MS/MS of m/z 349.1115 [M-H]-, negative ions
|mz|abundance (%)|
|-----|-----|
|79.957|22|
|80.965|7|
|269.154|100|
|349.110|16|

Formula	C18H22O5S
Fragments	269.154 C18H21O2-; 80.965 HO3S-; 79.957 O3S-
Rdbe	8
Class	Lipids and lipid-like molecules > Steroids and steroid derivatives > Sulfated steroids
Groups	ketone; sulfate ester; benzene ring; steroid-type tetracycle
Smiles	OS(=O)(=O)Oc1ccc2c(c1)CCC1C2CCC2(C)C(=O)CCC12
Name	Estrone sulfate
Instrument	Orbitrap ID-X
Collision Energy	NCE 45
